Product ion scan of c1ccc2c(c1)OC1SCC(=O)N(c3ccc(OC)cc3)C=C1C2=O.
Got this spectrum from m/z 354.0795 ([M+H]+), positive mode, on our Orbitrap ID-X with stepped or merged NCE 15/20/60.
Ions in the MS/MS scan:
117.057	2
121.028	8
145.052	3
147.044	2
160.076	25
175.039	3
176.071	3
208.076	5
236.071	4
237.078	6
248.070	3
265.073	11
280.097	100
354.079	12
